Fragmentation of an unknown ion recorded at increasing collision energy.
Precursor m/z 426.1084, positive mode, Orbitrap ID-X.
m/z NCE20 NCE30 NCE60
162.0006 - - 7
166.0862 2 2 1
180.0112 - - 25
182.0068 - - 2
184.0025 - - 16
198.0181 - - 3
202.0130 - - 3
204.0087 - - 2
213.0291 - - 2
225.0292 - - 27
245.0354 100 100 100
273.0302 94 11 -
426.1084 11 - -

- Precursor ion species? [M+H]+
- MS2 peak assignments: 273.0302 C11H8F3N2OS+; 245.0354 C10H8F3N2S+; 225.0292 C10H7F2N2S+; 184.0025 C8H4F2NS+
- Formula: C19H18F3N3O3S
- Structure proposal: COc1ccc(OC)c(NC(=O)CN(C)c2nc3c(C(F)(F)F)cccc3s2)c1
